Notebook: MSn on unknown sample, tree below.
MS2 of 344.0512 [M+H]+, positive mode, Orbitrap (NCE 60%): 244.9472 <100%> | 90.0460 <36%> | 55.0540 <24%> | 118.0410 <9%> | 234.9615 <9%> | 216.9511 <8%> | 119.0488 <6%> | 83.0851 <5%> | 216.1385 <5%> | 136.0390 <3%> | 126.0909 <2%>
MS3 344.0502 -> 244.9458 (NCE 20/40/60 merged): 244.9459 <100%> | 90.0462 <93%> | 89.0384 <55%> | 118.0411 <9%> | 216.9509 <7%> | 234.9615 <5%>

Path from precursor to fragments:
C14H19INO+ -(C6H13N)-> C8H6IO+
Identify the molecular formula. C14H18INO
Resolved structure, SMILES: Cc1ccc(C(=O)N2CCC(C)CC2)cc1I
Compound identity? 1-(3-iodo-4-methylbenzoyl)-4-methylpiperidine
